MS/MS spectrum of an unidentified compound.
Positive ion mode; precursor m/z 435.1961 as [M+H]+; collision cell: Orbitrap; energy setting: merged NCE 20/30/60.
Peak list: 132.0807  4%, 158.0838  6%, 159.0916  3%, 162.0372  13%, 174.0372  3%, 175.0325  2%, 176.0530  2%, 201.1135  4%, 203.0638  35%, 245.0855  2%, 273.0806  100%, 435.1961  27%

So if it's [M+H]+, the molecule itself is 435.1961 - 1.0073 = 434.1888 Da.
Mass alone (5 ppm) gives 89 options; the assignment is C23H26N6OS, error -0.1 ppm, RDBE 14.
Fragment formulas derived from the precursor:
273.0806 C13H13N4OS+, loss of C10H14N2
203.0638 C11H11N2S+, loss of C12H16N4O
201.1135 C11H13N4+, loss of C12H14N2OS
158.0838 C10H10N2+, loss of C13H17N4OS
132.0807 C9H10N+, loss of C14H17N5OS
Likely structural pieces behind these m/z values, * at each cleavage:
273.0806 *C(=O)CSc1nnc2n1CCN2c1ccc(C)cc1
201.1135 *c1nnc2n1CCN2c1ccc(C)cc1
This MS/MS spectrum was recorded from n12c(SCC(=O)N3CCN(c4ccccc4)CC3)nnc1N(c1ccc(C)cc1)CC2, which has the formula C23H26N6OS.
